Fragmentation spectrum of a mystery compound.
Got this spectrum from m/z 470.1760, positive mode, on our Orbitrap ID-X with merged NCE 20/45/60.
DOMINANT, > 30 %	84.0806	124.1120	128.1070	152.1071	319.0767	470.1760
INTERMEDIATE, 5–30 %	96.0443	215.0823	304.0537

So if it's [M+H]+, the molecule itself is 470.1760 - 1.0073 = 469.1687 Da.
Mass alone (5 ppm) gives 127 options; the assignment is C24H25ClFN5O2, error +1.4 ppm, RDBE 14.
Assign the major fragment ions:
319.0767 C15H13ClFN4O+, loss of C9H13NO
152.1071 C9H14NO+, loss of C15H12ClFN4O
124.1120 C8H14N+, loss of C16H12ClFN4O2
96.0443 C5H6NO+, loss of C19H20ClFN4O
84.0806 C5H10N+, loss of C19H16ClFN4O2; tetrahydropyridinium (piperidine type)
Substructures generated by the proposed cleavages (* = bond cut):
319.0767 *Nc1cc2c(Nc3ccc(F)c(Cl)c3)ncnc2cc1OC
152.1071 *C(=O)C=CCN1CCCCC1
124.1120 *C=CCN1CCCCC1
84.0806 *N1CCCCC1
What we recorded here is Dacomitinib, with formula C24H25ClFN5O2 and SMILES c1cc(F)c(Cl)cc1Nc1ncnc2cc(OC)c(NC(=O)C=CCN3CCCCC3)cc12.
What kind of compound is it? Diazanaphthalenes / Benzodiazines
